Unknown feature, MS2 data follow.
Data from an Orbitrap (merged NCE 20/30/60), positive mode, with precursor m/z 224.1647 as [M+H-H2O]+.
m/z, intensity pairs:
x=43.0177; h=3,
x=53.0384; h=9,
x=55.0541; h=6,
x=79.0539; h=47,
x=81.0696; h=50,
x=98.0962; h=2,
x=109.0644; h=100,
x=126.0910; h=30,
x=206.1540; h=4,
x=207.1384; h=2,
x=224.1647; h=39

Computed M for [M+H-H2O]+: 224.1647 + 17.0033 = 241.1680
Lone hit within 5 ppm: C13H23NO3; error +0.8 ppm; RDBE 3.
My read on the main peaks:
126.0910 C7H12NO+, loss of C6H10O
109.0644 C7H9O+, loss of C6H13NO
81.0696 C6H9+, loss of C7H13NO2
79.0539 C6H7+, loss of C7H15NO2
53.0384 C4H5+, loss of C9H17NO2
Annotation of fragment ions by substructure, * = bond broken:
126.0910 *NC(=O)C(C)=CC=CC
109.0644 *C(=O)C(C)=CC=CC
81.0696 *C(C)=CC=CC
79.0539 *C(C)=CC=CC
Correct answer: CC=CC=C(C)C(=O)NC(CO)C(C)(O)CC with formula C13H23NO3
Q: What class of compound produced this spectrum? Fatty Acyls / Fatty amides
